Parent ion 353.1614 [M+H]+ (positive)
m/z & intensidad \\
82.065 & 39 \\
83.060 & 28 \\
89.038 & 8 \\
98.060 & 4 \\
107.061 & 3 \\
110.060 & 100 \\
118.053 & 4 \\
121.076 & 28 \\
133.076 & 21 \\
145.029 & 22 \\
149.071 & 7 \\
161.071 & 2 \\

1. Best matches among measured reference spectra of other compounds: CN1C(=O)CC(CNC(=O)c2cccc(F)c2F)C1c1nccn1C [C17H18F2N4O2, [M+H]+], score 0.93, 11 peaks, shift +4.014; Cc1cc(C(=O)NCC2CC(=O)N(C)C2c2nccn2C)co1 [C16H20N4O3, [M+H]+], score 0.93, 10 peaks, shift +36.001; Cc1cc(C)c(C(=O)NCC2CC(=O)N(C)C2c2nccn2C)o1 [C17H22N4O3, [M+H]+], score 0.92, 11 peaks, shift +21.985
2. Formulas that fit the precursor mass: C19H20N4O3 (+1.7 ppm), C11H21F5N4O3 (+2.1 ppm), C13H24F4O6 (+9.1 ppm), C15H16N10O (+9.3 ppm); 60 CHNOPSFCl formulas within 10 ppm
3. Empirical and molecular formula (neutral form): C19H20N4O3
4. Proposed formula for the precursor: C19H21N4O3+
5. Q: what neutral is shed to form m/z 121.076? C12H12N2O3
6. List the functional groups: amide; lactam; benzene ring; furan; imidazole
7. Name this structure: N-{[(2R,3S)-1-methyl-2-(1-methyl-1H-imidazol-2-yl)-5-oxopyrrolidin-3-yl]methyl}-1-benzofuran-2-carboxamide
8. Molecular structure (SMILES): CN1C(=O)CC(CNC(=O)c2cc3ccccc3o2)C1c1nccn1C
9. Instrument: Bruker timsTOF Pro 2
10. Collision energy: 60 eV
11. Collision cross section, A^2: 188.1
